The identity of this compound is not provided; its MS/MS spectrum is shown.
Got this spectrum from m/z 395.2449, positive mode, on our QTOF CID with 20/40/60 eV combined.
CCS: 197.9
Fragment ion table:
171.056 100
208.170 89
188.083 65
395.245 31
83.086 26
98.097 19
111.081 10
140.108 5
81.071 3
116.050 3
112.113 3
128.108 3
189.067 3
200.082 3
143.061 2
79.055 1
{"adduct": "[M+H]+", "formula": "C23H30N4O2", "smiles": "CC1CCC(C(=O)N2CCC(C)(NC(=O)c3cn(-c4ccccc4)cn3)CC2)C1"}
